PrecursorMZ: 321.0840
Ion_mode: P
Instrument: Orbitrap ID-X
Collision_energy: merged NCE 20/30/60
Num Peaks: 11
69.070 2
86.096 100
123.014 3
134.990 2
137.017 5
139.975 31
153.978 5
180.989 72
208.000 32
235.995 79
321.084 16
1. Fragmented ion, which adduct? [M+H]+
2. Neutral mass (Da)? 320.0766
3. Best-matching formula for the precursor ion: C14H17N4OS2+
4. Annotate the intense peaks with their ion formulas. 235.995 C9H6N3OS2+; 208.000 C8H6N3S2+; 86.096 C5H12N+
5. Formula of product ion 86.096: C5H12N+
6. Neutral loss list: C5H11N (piperidine) to 235.995
7. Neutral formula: C14H16N4OS2
8. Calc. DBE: 9
9. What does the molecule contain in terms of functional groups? phenol, tertiary amine, piperidine, thiophene, thiazole
10. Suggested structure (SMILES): Oc1c(C(c2ccsc2)N2CCCCC2)sc2ncnn12
